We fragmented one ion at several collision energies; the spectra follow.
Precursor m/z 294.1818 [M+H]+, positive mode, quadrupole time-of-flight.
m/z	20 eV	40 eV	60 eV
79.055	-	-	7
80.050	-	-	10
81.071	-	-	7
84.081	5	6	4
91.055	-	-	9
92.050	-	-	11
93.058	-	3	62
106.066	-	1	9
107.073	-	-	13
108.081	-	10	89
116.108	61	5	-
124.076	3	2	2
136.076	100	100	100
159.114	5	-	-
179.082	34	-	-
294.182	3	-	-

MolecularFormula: C15H23N3O3
Compound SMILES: COCCN(C(=O)NCc1c(C)cc(C)[nH]c1=O)C1CC1
